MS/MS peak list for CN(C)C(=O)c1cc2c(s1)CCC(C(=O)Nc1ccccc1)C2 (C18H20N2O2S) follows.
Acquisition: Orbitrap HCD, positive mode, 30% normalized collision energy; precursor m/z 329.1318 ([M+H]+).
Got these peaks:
[208.0789 = 100 (C11H14NOS+); 72.0442 = 49 (C3H6NO+); 284.0740 = 13 (C16H14NO2S+); 236.0740 = 9 (C12H14NO2S+); 329.1316 = 6 (C18H21N2O2S+); 191.0159 = 4 (C10H7O2S+); 240.0841 = 4 (C15H14NS+); 163.0211 = 3 (C9H7OS+)]
